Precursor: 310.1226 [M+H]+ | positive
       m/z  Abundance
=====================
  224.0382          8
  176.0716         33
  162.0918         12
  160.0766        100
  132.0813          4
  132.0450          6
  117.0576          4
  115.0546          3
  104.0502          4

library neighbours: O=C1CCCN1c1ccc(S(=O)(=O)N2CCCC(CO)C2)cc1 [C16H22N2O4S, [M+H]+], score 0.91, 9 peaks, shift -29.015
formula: C14H19N3O3S
groups: lactam; primary amine; sulfonamide; benzene ring; pyrrolidine
name: 1-{4-[(3-aminopyrrolidin-1-yl)sulfonyl]phenyl}pyrrolidin-2-one
smiles: c1cc(S(=O)(=O)N2CCC(N)C2)ccc1N1CCCC1=O
instrument: Bruker timsTOF Pro 2
collision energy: 40 eV
ccs: 178.4
